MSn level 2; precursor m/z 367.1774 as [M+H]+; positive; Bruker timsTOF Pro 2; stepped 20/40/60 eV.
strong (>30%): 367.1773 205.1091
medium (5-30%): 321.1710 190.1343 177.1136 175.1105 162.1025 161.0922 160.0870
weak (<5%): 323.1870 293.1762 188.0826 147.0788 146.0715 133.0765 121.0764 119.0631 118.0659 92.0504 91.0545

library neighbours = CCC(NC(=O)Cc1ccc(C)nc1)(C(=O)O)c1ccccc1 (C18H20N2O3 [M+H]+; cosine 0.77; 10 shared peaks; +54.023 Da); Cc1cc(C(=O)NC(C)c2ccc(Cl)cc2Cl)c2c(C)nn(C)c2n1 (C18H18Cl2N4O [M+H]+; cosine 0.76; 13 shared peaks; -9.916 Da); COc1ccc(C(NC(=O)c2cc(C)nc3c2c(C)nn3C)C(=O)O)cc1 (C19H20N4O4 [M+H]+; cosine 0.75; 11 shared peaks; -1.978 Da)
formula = C20H22N4O3
smiles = CCC(NC(=O)c1cc(C)nc2c1c(C)nn2C)(C(=O)O)c1ccccc1
